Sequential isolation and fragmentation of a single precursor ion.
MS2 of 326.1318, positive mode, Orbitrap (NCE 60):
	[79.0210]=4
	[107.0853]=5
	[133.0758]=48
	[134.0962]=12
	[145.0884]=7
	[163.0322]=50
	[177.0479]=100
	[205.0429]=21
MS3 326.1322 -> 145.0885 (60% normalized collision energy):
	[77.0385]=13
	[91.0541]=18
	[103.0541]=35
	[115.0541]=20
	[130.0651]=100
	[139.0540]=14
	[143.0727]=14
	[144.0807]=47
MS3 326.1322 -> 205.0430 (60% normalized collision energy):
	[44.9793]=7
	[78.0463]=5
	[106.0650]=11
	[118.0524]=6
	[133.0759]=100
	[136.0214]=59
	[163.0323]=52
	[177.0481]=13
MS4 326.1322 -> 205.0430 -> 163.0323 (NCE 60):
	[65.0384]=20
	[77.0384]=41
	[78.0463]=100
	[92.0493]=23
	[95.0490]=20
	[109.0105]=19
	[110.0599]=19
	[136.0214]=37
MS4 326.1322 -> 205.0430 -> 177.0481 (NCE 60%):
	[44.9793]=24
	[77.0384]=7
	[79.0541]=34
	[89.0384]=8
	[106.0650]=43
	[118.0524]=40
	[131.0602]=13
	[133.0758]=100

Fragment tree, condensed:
C18H20N3OS+ -(C8H9N2OS)-> C10H11N+
C18H20N3OS+ -(C8H11N)-> C10H9N2OS+ -(C2H2O)-> C8H7N2S+
C18H20N3OS+ -(C8H11N)-> C10H9N2OS+ -(CO)-> C9H9N2S+
Adduct	[M+H]+
Formula	C18H19N3OS
Smiles	Cc1ccc2nc(SCC(=O)Nc3ccc(C)c(C)c3)[nH]c2c1
